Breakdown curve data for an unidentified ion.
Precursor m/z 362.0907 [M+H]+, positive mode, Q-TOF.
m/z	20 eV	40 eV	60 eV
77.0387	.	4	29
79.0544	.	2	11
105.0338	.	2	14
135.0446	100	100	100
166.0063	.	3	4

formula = C17H16ClN3O4
smiles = NC(=O)c1cc(Cl)ccc1NCC(=O)NCc1ccc2c(c1)OCO2
name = 2-[({[(1,3-dioxaindan-5-yl)methyl]carbamoyl}methyl)amino]-5-chlorobenzamide
